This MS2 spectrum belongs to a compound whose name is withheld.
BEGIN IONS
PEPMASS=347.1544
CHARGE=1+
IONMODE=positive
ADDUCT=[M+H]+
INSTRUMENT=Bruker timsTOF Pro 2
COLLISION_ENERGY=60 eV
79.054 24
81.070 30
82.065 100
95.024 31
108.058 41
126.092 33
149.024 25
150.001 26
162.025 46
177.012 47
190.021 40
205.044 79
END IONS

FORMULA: C17H22N4O2S
SMILES: CCc1ccc2nc(NC(=O)N3CCC(CC(N)=O)CC3)sc2c1
